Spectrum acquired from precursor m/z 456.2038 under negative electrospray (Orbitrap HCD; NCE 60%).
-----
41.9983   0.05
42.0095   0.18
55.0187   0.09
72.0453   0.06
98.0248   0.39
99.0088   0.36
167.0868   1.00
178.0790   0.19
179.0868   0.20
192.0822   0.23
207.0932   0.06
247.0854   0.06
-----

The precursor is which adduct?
[M+HCOO]-
Monoisotopic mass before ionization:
411.2046
Chemical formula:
C24H29NO5
Class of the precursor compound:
Benzene and substituted derivatives / Biphenyls and derivatives
Q: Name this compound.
Sacubitril
Write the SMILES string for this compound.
CCOC(=O)C(C)CC(Cc1ccc(-c2ccccc2)cc1)NC(=O)CCC(=O)O
